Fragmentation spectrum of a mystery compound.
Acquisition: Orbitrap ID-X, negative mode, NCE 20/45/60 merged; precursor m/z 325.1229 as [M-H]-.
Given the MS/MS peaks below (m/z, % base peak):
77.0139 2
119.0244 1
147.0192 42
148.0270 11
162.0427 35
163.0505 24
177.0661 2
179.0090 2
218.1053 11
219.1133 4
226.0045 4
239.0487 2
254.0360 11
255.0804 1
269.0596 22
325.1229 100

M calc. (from [M-H]-): 325.1229 + 1.0073 = 326.1302 Da
Tolerance 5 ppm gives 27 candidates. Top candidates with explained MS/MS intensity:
C13H16F2N6O2 -0.3 ppm, 90%
C15H22N2O4S +0.5 ppm, 100%
C14H20FN4O2P -1.9 ppm, 89%
C8H17ClF2N10 +2.3 ppm, 87%
Annotation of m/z 226.0045 as C8H6N2O4S- requires C15H22N2O4S; C13H16F2N6O2 cannot supply it.
Fragment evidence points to C15H22N2O4S; deviation +0.5 ppm, 6 rings plus double bonds.
Peak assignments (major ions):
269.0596 C11H13N2O4S-, loss of C4H8
254.0360 C10H10N2O4S-, loss of C5H11
218.1053 C12H14N2O2-, loss of C3H7O2S
163.0505 C8H7N2O2-, loss of C7H14O2S
162.0427 C8H6N2O2-, loss of C7H15O2S
Putative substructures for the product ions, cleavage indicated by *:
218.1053 *Nc1ccc2c(c1)OCC(C)(C)C(=O)N2C
Best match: CC(C)S(=O)(=O)Nc1ccc2c(c1)OCC(C)(C)C(=O)N2C [C15H22N2O4S]
